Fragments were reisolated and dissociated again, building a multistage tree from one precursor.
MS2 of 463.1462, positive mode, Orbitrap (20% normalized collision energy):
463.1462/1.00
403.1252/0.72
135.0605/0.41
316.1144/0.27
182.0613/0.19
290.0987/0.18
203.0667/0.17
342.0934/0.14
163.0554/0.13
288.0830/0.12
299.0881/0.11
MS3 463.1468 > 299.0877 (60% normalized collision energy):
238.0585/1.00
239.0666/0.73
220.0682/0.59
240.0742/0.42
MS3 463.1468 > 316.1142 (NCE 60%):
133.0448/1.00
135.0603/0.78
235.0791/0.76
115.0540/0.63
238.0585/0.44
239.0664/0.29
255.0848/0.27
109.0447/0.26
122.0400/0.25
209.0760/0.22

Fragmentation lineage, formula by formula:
C26H21F2N2O4+ -(C8H8N2O2)-> C18H13F2O2+
C26H21F2N2O4+ -(C8H5NO2)-> C18H16F2NO2+
- Which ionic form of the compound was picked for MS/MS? [M+H]+
- What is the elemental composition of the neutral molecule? C26H20F2N2O4
- Write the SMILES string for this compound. COC(=O)C1NC(c2ccc(F)cc2)(c2ccc(F)cc2)C2C(=O)N(c3ccccc3)C(=O)C12
